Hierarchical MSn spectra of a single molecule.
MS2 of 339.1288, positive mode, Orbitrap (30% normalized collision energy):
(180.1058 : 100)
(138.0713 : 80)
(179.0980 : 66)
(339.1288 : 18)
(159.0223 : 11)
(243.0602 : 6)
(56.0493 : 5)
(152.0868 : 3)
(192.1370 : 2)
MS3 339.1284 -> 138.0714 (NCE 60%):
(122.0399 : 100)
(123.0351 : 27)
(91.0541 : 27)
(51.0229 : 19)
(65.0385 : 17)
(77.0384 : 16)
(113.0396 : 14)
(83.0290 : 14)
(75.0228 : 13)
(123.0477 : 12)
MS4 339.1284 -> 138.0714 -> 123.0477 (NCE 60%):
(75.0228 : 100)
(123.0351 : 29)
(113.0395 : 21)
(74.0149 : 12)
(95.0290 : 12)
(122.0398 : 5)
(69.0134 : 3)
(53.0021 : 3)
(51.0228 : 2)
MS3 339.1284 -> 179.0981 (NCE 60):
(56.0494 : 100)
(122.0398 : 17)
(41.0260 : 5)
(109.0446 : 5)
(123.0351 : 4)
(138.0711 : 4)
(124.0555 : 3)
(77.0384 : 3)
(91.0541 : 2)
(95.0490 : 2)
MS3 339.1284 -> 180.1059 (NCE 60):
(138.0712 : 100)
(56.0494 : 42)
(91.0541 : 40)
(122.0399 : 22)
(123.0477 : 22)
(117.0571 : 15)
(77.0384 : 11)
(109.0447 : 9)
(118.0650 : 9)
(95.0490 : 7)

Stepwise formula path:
C15H20FN4O2S+ -(C7H11N3O2S)-> C8H9FN+ -(CH3)-> C7H6FN+
C15H20FN4O2S+ -(C5H8N2O2S)-> C10H12FN2+
How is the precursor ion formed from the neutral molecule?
[M+H]+
Identify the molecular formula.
C15H19FN4O2S
Enter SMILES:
Cc1nn(C)cc1S(=O)(=O)N1CCN(c2ccccc2F)CC1
